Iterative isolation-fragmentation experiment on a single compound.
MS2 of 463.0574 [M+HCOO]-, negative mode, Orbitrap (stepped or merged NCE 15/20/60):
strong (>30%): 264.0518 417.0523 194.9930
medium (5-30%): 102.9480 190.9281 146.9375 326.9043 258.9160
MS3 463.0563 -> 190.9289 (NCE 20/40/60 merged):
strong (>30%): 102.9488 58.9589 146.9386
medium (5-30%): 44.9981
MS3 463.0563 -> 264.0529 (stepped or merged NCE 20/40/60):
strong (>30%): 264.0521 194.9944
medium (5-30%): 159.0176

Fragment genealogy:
C18H16Cl2F3N4O3- -(C8H6ClNO3)-> C10H10ClF3N3-
FORMULA: C17H15Cl2F3N4O
SMILES: O=C(Nc1cccc(Cl)c1)N1CCN(c2ncc(C(F)(F)F)cc2Cl)CC1
NAME: 4-[3-CHLORO-5-(TRIFLUOROMETHYL)PYRIDIN-2-YL]-N-(3-CHLOROPHENYL)PIPERAZINE-1-CARBOXAMIDE
